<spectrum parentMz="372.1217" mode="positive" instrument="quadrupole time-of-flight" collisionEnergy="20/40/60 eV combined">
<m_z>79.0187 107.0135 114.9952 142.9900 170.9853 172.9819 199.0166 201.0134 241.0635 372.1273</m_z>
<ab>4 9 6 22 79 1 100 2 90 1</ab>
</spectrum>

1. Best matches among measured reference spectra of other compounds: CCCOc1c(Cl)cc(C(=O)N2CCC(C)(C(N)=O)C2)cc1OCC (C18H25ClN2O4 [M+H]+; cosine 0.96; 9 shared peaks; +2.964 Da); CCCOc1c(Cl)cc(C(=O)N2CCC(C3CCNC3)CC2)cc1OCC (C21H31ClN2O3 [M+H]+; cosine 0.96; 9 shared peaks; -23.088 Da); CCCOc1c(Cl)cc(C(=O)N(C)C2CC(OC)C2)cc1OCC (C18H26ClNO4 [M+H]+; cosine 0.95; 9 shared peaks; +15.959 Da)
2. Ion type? [M+H]+
3. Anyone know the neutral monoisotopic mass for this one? 371.1136
4. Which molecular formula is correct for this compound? C17H22ClNO6
5. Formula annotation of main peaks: 241.0635 C12H14ClO3+, 199.0166 C9H8ClO3+, 79.0187 C5H3O+
6. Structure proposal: CCCOc1c(Cl)cc(C(=O)N2CCOCC2C(=O)O)cc1OCC
7. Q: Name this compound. 4-(3-chloro-5-ethoxy-4-propoxybenzoyl)morpholine-3-carboxylic acid
